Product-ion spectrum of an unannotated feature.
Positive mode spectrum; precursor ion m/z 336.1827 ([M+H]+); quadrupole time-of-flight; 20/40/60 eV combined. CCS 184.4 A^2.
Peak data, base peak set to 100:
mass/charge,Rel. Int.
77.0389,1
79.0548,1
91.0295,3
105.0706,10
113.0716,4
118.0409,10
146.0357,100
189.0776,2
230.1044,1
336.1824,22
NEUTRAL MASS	335.1746
FORMULA	C19H21N5O
RDBE	12
GROUPS	amide, tertiary amine, benzene ring, piperazine, pyrazole, pyrimidine
SMILES	Cc1cccc(CN2CCN(C(=O)c3cnn4cccnc34)CC2)c1
NAME	1-[(3-methylphenyl)methyl]-4-{pyrazolo[1,5-a]pyrimidine-3-carbonyl}piperazine
